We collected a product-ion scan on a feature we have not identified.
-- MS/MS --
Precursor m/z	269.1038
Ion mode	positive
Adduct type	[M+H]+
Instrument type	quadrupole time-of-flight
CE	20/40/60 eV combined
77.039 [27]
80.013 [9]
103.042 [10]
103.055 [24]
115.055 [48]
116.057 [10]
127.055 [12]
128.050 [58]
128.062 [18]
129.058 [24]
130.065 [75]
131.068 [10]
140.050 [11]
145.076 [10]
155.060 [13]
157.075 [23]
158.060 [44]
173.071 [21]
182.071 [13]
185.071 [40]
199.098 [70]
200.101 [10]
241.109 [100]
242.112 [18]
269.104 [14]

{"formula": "C14H12N4O2", "smiles": "Cc1nc(Cn2nc(-c3ccccc3)ccc2=O)no1", "name": "2-[(5-methyl-1,2,4-oxadiazol-3-yl)methyl]-6-phenyl-2,3-dihydropyridazin-3-one"}
